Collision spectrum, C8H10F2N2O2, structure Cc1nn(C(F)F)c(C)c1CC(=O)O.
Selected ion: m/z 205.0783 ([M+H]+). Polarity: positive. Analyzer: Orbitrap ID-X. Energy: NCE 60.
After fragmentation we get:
major: m/z 109.0756 [C6H9N2+]
moderate: m/z 68.0491 53.0383
minor: m/z 159.0724 [C7H9F2N2+] 42.0337 155.0811 [C7H11N2O2+] 58.0284 69.0569
